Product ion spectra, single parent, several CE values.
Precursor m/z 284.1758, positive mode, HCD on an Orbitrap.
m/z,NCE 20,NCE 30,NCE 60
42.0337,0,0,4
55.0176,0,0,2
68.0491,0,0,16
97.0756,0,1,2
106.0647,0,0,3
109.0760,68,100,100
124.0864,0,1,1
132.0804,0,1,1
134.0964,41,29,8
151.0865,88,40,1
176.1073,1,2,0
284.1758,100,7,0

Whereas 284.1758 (C17H22N3O+) is the most intense fragment under gentle conditions, 109.0760 (C6H9N2+) prevails under harsh ones.
1. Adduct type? [M+H]+
2. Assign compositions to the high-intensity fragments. 151.0865 C8H11N2O+, 134.0964 C9H12N+, 109.0760 C6H9N2+, 68.0491 C4H6N+
3. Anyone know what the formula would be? C17H21N3O
4. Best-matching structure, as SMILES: Cc1n[nH]c(C)c1CCC(=O)N1CC(C)c2ccccc21
